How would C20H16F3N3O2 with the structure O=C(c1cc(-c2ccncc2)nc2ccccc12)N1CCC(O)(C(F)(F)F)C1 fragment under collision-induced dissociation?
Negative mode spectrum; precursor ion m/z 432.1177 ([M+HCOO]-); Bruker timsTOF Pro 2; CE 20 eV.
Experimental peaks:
m/z Relative label
316.109 100 C19H14N3O2-
386.112 7 C20H15F3N3O2-
432.117 3
Ion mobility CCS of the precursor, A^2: 193.4
